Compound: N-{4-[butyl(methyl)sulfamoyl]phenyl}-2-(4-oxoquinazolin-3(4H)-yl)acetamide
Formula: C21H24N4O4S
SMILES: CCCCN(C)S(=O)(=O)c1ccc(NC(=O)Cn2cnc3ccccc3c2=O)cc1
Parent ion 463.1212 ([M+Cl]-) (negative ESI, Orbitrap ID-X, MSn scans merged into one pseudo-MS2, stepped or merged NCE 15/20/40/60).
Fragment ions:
strong (>30%): 145.0406 [C8H5N2O-] 159.0563 [C9H7N2O-] 427.1446 [C21H23N4O4S-]
medium (5-30%): 41.9983 [CNO-] 92.0505 [C6H6N-] 107.0376 155.0044 185.0356 [C10H5N2O2-] 241.1015 [C11H17N2O2S-] 277.0856
weak (<5%): 102.0349 [C7H4N-] 118.0299 [C7H4NO-] 131.0614 [C8H7N2-] 267.0811 [C12H15N2O3S-]
